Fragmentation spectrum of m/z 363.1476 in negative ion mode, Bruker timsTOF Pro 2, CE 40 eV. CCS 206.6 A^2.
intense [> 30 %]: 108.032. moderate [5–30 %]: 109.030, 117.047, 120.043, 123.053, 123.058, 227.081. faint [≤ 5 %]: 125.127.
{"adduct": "[M-H]-", "neutral_mass": "364.1535", "formula": "C20H20N4O3", "fragments": "123.058 C6H7N2O-; 117.047 C7H5N2-; 108.032 C5H4N2O-", "smiles": "COc1ccc(NC(=O)NCc2ccc(OCc3cccnc3)cc2)cn1", "name": "3-(6-methoxypyridin-3-yl)-1-({4-[(pyridin-3-yl)methoxy]phenyl}methyl)urea"}
